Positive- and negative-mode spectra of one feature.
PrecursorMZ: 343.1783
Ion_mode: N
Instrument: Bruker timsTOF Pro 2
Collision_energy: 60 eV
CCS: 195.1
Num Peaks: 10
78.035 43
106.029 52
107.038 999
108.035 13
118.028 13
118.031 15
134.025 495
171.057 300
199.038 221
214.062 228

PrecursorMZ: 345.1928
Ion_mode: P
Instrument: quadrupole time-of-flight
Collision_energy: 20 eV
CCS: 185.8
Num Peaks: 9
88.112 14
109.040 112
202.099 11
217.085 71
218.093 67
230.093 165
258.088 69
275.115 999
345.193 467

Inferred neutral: 344.1856 from 343.1783 as [M-H]-; 344.1855 from 345.1928 as [M+H]+
1. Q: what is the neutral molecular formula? C18H24N4O3
2. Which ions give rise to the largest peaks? from the [M+H]+ precursor, 275.115 C13H15N4O3+, 258.088 C13H12N3O3+, 230.093 C12H12N3O2+, 218.093 C11H12N3O2+, 109.040 C5H5N2O+
3. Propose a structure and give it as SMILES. CC(C)C(C)NC(=O)COc1ccc(NC(=O)c2cnn(C)c2)cc1
